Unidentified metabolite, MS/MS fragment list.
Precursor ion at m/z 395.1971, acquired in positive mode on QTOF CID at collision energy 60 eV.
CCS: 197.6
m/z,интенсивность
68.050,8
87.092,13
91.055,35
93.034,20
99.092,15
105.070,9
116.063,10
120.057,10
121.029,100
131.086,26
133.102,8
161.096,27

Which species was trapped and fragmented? [M+H]+
Provide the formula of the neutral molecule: C23H26N2O4
Structure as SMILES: O=C(COc1ccc2c(c1)CCCC2)N1CCN(C(=O)c2ccccc2O)CC1
Known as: 1-[4-(2-hydroxybenzoyl)piperazin-1-yl]-2-(5,6,7,8-tetrahydronaphthalen-2-yloxy)ethan-1-one
